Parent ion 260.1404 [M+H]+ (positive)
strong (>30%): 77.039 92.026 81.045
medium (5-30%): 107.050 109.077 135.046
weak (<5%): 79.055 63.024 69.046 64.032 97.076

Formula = C14H17N3O2
Fragments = 109.077 C6H9N2+, 107.050 C7H7O+, 81.045 C4H5N2+, 79.055 C6H7+, 77.039 C6H5+
Diagnostic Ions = 77.039 = phenyl
Groups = amide; methoxy; benzene ring; imidazole
Smiles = CCn1ccnc1CNC(=O)c1cccc(OC)c1
Instrument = Bruker timsTOF Pro 2
Collision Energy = 60 eV
Ccs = 164.2
